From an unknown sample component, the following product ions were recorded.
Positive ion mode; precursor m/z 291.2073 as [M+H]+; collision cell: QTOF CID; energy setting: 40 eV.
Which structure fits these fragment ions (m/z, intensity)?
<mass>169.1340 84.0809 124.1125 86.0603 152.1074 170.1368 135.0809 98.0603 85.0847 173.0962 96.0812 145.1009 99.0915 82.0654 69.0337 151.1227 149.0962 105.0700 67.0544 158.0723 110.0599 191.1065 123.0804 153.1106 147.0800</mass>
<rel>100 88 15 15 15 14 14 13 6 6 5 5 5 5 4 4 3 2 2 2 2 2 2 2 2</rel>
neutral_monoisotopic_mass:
290.1994
Molecular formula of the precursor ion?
C17H27N2O2+
Top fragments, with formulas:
173.0962 C12H13O+, 169.1340 C9H17N2O+, 152.1074 C9H14NO+, 135.0809 C9H11O+, 124.1125 C8H14N+, 98.0603 C5H8NO+, 86.0603 C4H8NO+, 84.0809 C5H10N+
Calculated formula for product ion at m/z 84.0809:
C5H10N+
What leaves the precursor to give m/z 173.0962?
C5H14N2O
Anything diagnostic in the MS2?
84.0809 = tetrahydropyridinium (piperidine type)
Assigned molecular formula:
C17H26N2O2
In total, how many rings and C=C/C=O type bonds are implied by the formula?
6
Which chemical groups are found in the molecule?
amide; primary amine; benzene ring; piperidine
Annotation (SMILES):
Cc1ccc(OCCCC(=O)N2CCCC(N)C2)cc1C
